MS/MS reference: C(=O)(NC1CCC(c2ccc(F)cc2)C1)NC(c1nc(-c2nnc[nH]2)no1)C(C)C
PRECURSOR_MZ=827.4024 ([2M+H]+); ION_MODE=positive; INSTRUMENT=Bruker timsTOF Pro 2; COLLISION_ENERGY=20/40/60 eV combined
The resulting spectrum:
abundant (over 30%): m/z 72.0811; 209.1155; 224.0889
less abundant (5 to 30%): m/z 138.0407
low abundance (up to 5%): m/z 141.0159
Collision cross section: 280.3
